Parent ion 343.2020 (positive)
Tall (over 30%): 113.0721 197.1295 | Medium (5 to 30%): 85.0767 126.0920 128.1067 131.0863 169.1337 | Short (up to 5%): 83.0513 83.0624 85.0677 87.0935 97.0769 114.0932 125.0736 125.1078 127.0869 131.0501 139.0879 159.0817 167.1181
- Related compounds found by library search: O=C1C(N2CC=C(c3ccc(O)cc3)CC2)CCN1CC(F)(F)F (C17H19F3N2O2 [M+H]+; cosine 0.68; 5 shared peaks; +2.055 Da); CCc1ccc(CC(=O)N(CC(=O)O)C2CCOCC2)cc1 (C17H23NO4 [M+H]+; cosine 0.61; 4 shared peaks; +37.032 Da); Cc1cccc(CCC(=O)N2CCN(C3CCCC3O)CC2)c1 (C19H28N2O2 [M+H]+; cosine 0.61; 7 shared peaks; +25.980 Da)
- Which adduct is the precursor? [M+H]+
- Formula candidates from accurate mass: C20H26N2O3 (+1.1 ppm), C18H28F2N2S (+1.7 ppm), C17H30ClF3O (+2.9 ppm), C17H30N2O3S (-8.7 ppm); 38 CHNOPSFCl formulas within 10 ppm
- Formula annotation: C20H26N2O3
- Which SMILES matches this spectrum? O=C1C(N2CC=C(c3ccc(O)cc3)CC2)CCN1C1CCOCC1
- MS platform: Bruker timsTOF Pro 2
- Collision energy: 40 eV
- CCS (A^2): 191.7
